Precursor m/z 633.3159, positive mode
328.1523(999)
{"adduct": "[2M+Na]+", "formula": "C17H23NO4", "fragments": "328.1523 C17H23NNaO4+", "rdbe": "7", "instrument": "Bruker timsTOF Pro 2", "collision_energy": "20/40/60 eV combined", "ccs": "239.3"}
